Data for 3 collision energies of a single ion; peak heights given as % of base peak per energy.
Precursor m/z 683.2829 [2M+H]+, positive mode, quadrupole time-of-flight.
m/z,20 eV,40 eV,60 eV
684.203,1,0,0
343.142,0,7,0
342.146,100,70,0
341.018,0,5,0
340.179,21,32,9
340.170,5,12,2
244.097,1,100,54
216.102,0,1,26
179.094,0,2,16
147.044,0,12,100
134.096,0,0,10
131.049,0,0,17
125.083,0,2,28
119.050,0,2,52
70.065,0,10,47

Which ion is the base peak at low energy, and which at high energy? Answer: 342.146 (C18H20N3O4+) and 147.044 (C9H7O2+), respectively.
Fragments: 342.146 C18H20N3O4+, 244.097 C14H14NO3+, 216.102 C13H14NO2+, 147.044 C9H7O2+, 134.096 C9H12N+, 131.049 C9H7O+, 119.050 C8H7O+, 70.065 C4H8N+
Formula: C18H19N3O4
Smiles: CCc1nc(C2CCCN2C(=O)C2Cc3ccccc3C(=O)O2)no1
